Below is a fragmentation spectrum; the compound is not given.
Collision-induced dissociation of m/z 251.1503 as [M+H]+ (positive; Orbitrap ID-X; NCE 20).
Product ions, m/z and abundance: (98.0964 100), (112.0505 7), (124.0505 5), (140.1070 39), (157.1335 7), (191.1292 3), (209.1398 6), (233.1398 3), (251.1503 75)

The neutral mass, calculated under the [M+H]+ assumption, is 251.1503 - 1.0073 = 250.1430 Da.
Formula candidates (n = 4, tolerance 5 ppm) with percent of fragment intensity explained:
C12H18N4O2 +0.2 ppm, 100%
C12H26OS2 +2.1 ppm, 5%
C7H19ClN8 +3.6 ppm, 65%
C9H19FN4O3 -4.4 ppm, 87%
The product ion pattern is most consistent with C12H18N4O2 (mass error +0.2 ppm, RDBE 6).
Fragment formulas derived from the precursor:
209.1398 C10H17N4O+, loss of ketene (C2H2O)
157.1335 C8H17N2O+, loss of C4H2N2O
140.1070 C8H14NO+, loss of C4H5N3O
124.0505 C5H6N3O+, loss of C7H13NO
112.0505 C4H6N3O+, loss of C8H13NO
98.0964 C6H12N+, loss of C6H7N3O2
Observed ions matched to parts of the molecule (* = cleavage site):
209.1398 *N1CCC(NC(=O)c2cnc[nH]2)C(C)C1
157.1335 *NC1CCN(C(C)=O)CC1C
140.1070 *C1CCN(C(C)=O)CC1C
124.0505 *C(*)NC(=O)c1cnc[nH]1
Final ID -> CC(=O)N1CCC(NC(=O)c2cnc[nH]2)C(C)C1 | C12H18N4O2
